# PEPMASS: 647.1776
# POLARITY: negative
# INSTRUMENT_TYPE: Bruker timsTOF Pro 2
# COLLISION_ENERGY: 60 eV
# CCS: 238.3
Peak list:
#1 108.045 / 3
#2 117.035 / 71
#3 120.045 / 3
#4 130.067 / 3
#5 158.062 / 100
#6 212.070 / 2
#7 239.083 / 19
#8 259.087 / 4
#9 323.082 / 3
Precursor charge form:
[2M-H]-
What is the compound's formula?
C15H14F2N2O4
Major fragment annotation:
239.083 C14H11N2O2-; 158.062 C10H8NO-; 130.067 C9H8N-
What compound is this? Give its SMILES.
Cc1nc(-c2ccccc2)oc1C(=O)NC(CC(F)F)C(=O)O
